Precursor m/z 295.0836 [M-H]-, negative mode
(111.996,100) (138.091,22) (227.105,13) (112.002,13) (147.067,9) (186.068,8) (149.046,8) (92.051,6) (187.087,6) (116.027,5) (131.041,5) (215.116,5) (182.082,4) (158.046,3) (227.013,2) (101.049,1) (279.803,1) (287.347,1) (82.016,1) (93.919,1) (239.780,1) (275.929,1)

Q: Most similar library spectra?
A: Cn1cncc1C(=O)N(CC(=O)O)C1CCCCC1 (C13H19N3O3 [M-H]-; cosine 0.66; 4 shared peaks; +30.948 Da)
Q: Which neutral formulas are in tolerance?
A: C14H17ClN2O3 (-6.4 ppm), C11H20O7S (-7.1 ppm), C9H17ClN4O5 (+7.2 ppm), C15H12F4N2 (-9.4 ppm); 42 CHNOPSFCl formulas within 10 ppm
Q: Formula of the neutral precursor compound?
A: C14H17ClN2O3
Q: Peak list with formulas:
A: 138.091 C8H12NO-; 111.996 C5H3ClN-; 92.051 C6H6N-
Q: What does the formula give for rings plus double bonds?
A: 7
Q: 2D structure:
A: O=C(O)CCC1CCCCN1C(=O)c1ccncc1Cl
Q: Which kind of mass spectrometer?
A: Bruker timsTOF Pro 2
Q: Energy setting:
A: 40 eV
Q: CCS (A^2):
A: 166.3
